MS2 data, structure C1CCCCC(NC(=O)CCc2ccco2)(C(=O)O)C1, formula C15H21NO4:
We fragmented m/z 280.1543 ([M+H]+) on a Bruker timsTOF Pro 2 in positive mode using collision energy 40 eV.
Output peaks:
S (>30%):
112.1123 [C7H14N+]	81.0331 [C5H5O+]
M (5-30%):
95.0857 [C7H11+]
W (<5%):
141.0909 [C8H13O2+]	158.1168 [C8H16NO2+]	67.0543 [C5H7+]
